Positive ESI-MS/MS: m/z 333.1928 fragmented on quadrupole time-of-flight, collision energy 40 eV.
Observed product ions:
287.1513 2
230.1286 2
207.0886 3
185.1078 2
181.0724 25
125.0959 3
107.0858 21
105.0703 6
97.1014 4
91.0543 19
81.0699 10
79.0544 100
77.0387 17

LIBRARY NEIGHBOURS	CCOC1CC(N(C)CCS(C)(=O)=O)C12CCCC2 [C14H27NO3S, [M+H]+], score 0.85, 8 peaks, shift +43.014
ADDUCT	[M+H]+
FORMULA	C17H24N4O3
SMILES	CCOC1CC(Nc2c(C#N)c(=O)n(C)c(=O)n2C)C12CCCC2
